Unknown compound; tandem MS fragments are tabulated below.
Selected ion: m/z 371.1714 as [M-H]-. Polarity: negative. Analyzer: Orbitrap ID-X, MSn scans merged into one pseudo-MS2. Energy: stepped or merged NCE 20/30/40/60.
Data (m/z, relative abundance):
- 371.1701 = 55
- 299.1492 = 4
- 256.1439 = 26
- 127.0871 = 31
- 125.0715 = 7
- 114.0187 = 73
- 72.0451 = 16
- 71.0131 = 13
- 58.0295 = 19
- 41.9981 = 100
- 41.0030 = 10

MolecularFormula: C19H24N4O4. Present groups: carboxylic acid, amide, urea, benzene ring, indole, piperazine. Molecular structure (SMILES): O=C(O)CCNC(=O)N1CCN(C(=O)CCc2c[nH]c3ccccc23)CC1.
